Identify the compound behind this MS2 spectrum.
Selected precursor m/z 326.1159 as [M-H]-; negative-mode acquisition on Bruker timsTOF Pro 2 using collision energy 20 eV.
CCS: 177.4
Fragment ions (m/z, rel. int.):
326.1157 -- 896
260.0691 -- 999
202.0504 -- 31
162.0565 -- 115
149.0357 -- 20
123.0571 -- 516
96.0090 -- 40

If [M-H]- is correct, the neutral compound is 326.1159 + 1.0073 = 327.1232 Da.
49 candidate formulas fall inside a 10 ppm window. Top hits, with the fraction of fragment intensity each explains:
C10H17N9O2S +1.8 ppm, 100%
C17H17N3O4 +3.9 ppm, 100%
C12H18ClN7O2 +6.5 ppm, 100%
C11H18N7O3P +7.0 ppm, 100%
Tie-break: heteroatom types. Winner C17H17N3O4 (+3.9 ppm, RDBE 11); runner-up C10H17N9O2S needs more element kinds.
Can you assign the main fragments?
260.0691 C12H10N3O4-, loss of C5H6
202.0504 C11H8NO3-, loss of C6H8N2O
162.0565 C9H8NO2-, loss of C8H8N2O2
123.0571 C6H7N2O-, loss of C11H9NO3
96.0090 C4H2NO2-, loss of C13H14N2O2
Annotated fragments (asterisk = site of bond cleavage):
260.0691 *C1C(=O)N(CC(=O)Nc2nc(C)ccc2O)C(=O)C1*
202.0504 *C(=O)CN1C(=O)C2C3C=CC(C3)C2C1=O
162.0565 *N1C(=O)C2C3C=CC(C3)C2C1=O
123.0571 *Nc1nc(C)ccc1O
All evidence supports C17H17N3O4 with the connectivity Cc1ccc(O)c(NC(=O)CN2C(=O)C3C4C=CC(C4)C3C2=O)n1.
